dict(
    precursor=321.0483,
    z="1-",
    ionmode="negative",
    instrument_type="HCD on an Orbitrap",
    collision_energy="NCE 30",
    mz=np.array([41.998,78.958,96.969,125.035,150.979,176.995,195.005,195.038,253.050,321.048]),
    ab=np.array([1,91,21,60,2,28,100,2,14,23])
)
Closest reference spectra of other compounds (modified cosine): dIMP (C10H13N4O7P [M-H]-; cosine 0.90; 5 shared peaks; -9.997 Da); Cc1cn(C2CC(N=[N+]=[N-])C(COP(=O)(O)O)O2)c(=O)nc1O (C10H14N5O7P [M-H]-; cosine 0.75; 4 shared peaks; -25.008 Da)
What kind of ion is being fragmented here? [M-H]-
Elemental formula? C10H15N2O8P
Identify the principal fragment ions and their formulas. 125.035 C5H5N2O2-, 96.969 H2O4P-, 78.958 O3P-
Diagnostic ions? 96.969 = dihydrogen phosphate, 78.958 = metaphosphate
Predicted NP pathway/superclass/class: Carbohydrates > Nucleosides
Report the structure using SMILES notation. Cc1cn(C2CC(O)C(COP(=O)(O)O)O2)c(=O)[nH]c1=O
Exam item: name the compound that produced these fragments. 5'-Thymidylic acid
